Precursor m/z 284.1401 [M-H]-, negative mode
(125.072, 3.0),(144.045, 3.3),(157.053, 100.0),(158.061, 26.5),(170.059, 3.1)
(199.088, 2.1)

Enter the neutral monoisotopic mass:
285.1477
What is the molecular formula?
C16H19N3O2
Which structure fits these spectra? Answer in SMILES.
CNC(=O)C1CCCN1Cc1cc2ccccc2[nH]c1=O
MS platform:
Bruker timsTOF Pro 2
Energy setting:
40 eV
CCS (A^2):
169.9
